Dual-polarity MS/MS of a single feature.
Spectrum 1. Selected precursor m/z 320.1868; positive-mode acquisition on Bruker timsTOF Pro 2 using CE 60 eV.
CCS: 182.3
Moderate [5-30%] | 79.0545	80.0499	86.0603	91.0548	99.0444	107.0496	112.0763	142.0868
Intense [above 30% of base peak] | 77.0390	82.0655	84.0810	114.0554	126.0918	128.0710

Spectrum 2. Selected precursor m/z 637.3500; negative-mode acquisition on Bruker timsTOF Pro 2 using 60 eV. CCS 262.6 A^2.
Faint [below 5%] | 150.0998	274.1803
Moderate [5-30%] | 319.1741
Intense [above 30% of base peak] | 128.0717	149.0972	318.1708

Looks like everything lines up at 319.1795 from 320.1868 as [M+H]+; 319.1786 from 637.3500 as [2M-H]- neutral.
Proposed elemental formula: C18H25NO4. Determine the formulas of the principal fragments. from the [2M-H]- precursor, 318.1708 C18H24NO4-, 149.0972 C10H13O-, 128.0717 C6H10NO2-. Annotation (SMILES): CC(C)(C)c1ccccc1OCC(=O)N1CCC(C(=O)O)CC1. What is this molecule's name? 1-[2-(2-tert-butylphenoxy)acetyl]piperidine-4-carboxylic acid.
